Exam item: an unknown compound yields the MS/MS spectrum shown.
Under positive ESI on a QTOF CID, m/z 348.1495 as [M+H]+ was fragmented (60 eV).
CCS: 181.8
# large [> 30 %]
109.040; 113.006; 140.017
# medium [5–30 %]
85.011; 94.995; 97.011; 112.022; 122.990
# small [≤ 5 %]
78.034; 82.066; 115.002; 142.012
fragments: 140.017 C6H6NOS+, 122.990 C6H3OS+, 113.006 C5H5OS+, 112.022 C5H6NS+, 109.040 C5H5N2O+, 97.011 C5H5S+, 94.995 C5H3S+, 85.011 C4H5S+
formula: C16H21N5O2S
rdbe: 9
groups: amide, tertiary amine, piperidine, thiophene, pyrazole
name: N-{1-[(4-carbamoylthiophen-2-yl)methyl]piperidin-4-yl}-1-methyl-1H-pyrazole-4-carboxamide
smiles: c1nn(C)cc1C(=O)NC1CCN(Cc2cc(C(N)=O)cs2)CC1
